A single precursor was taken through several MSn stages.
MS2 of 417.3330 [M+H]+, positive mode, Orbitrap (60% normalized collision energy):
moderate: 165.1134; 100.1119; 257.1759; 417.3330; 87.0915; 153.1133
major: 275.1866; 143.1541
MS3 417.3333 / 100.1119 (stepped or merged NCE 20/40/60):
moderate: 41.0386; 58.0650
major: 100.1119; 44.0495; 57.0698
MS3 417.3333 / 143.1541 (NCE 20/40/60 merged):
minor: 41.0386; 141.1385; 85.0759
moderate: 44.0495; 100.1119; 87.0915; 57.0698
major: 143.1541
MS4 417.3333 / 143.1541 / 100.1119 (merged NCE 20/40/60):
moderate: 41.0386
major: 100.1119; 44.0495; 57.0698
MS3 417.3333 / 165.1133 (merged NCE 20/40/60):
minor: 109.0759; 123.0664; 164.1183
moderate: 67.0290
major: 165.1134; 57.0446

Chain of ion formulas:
C23H41N6O+, minus C17H27N5O gives C6H14N+
C23H41N6O+, minus C15H22N4O gives C8H19N2+, minus C2H5N gives C6H14N+
C23H41N6O+, minus C15H28N2O gives C8H13N4+
1. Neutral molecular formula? C23H40N6O
2. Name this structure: 1-(4-BUTYLPIPERAZIN-1-YL)-3-{1-[6-(PROPYLAMINO)PYRIMIDIN-4-YL]PIPERIDIN-4-YL}PROPAN-1-ONE
3. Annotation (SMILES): CCCCN1CCN(C(=O)CCC2CCN(c3cc(NCCC)ncn3)CC2)CC1
